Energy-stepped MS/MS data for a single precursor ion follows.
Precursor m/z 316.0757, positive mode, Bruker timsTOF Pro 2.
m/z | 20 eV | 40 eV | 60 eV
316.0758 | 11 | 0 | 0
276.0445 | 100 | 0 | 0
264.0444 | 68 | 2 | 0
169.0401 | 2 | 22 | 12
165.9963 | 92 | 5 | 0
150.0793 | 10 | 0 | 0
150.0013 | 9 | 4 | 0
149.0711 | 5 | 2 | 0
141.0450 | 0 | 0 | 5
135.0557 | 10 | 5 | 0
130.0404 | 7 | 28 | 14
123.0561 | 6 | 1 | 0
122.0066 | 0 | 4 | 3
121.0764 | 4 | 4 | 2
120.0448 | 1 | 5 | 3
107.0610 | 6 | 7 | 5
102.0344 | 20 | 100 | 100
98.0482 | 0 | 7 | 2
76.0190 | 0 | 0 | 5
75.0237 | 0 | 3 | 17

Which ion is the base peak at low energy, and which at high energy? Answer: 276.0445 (C12H10N3O3S+) and 102.0344 (C7H4N+), respectively.
Q: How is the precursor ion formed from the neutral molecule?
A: [M+H]+
Q: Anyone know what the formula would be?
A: C15H13N3O3S
Q: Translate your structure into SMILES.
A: CC#CCN(c1cc(C)on1)S(=O)(=O)c1cccc(C#N)c1
